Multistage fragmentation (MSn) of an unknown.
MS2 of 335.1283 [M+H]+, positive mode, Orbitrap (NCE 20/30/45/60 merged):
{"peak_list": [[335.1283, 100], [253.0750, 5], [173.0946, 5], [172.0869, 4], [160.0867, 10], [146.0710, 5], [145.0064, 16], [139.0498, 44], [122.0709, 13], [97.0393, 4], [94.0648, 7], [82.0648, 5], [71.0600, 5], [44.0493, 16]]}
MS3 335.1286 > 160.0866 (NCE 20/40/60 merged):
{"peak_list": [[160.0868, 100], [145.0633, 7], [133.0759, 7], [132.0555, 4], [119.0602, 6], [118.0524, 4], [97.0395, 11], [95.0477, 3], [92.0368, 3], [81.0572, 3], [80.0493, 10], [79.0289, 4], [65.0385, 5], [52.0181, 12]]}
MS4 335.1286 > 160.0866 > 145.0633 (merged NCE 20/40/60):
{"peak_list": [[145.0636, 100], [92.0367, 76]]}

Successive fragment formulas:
C14H19N6O2S+ -(C5H9N3O2S)-> C9H10N3+ -(CH3)-> C8H7N3+
formula	C14H18N6O2S
smiles	Cn1cc(S(=O)(=O)N2CC3CN(c4cnccn4)CC3C2)cn1
